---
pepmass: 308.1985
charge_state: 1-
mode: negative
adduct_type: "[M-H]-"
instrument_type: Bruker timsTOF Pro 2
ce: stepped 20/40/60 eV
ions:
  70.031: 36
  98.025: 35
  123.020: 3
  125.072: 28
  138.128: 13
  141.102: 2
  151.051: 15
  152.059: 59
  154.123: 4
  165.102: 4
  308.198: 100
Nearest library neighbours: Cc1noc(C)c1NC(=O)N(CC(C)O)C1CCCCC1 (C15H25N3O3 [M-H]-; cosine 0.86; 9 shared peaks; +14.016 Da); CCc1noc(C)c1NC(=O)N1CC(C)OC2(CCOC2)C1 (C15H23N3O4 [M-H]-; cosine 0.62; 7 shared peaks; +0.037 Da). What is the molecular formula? C16H27N3O3. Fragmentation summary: 152.059 C7H8N2O2-, 98.025 C4H4NO2-, 70.031 C3H4NO-. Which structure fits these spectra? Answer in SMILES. CCc1noc(C)c1NC(=O)N(CC(C)O)C1CCCCC1.
